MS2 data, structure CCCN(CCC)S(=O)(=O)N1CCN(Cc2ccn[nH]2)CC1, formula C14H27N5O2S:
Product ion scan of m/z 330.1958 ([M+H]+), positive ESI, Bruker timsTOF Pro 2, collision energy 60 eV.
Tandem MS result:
> 81.0455,100% C4H5N2+
> 82.0528,4% C4H6N2+
> 83.0616,4% C4H7N2+
> 85.0768,3% C4H9N2+
> 93.0454,12% C5H5N2+
> 95.0612,16% C5H7N2+
> 107.0630,3% C3H11N2S+
> 108.0554,3% C5H6N3+
> 110.0725,5% C5H8N3+
> 122.0717,6% C6H8N3+
> 124.0882,8% C6H10N3+
> 136.0867,4% C7H10N3+
> 149.0844,3%
> 150.0902,4%
CCS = 179.1
